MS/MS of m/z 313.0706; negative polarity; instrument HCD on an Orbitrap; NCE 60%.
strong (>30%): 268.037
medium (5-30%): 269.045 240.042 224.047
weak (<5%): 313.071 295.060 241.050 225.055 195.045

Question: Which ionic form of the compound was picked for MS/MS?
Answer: [M-H]-
Question: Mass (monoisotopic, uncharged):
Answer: 314.0790
Question: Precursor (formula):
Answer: C17H13O6-
Question: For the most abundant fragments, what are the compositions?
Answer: 295.060 C17H11O5-; 269.045 C15H9O5-; 268.037 C15H8O5-; 240.042 C14H8O4-; 225.055 C14H9O3-; 224.047 C14H8O3-; 195.045 C13H7O2-
Question: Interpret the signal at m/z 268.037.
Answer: C15H8O5-
Question: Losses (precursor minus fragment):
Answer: H2O (water) to 295.060
Question: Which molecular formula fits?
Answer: C17H14O6
Question: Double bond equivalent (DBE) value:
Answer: 11
Question: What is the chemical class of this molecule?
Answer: Anthracenes / Anthraquinones
Question: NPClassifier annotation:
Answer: Polyketides; Polycyclic aromatic polyketides
Question: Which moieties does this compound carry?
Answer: ketone; phenol; alcohol; benzene ring
Question: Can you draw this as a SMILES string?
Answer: CC(O)Cc1cc(O)c2c(c1)C(=O)c1cc(O)cc(O)c1C2=O
Question: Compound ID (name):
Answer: 1,3,8-trihydroxy-6-[(2S)-2-hydroxypropyl]anthracene-9,10-dione
